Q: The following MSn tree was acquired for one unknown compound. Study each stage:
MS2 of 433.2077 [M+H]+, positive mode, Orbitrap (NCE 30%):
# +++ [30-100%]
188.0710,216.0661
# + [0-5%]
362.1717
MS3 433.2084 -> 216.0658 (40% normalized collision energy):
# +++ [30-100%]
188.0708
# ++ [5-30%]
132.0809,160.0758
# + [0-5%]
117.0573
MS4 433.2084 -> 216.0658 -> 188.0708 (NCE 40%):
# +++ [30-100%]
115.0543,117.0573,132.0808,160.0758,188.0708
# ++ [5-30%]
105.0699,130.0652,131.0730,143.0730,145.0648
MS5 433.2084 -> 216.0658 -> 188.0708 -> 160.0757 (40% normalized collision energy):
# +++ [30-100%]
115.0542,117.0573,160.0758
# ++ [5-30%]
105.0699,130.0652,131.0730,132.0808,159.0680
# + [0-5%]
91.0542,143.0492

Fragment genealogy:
C21H29N4O6+ -(C9H19N3O3)-> C12H10NO3+ -(CO)-> C11H10NO2+ -(CO)-> C10H10NO+
What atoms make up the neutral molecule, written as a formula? C21H28N4O6. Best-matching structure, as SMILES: Cc1c(CC(=O)NCCCCC(NC(=O)C(C)N)C(=O)O)c(=O)oc2cc(N)ccc12. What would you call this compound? D-Ala-Lys-AMCA.
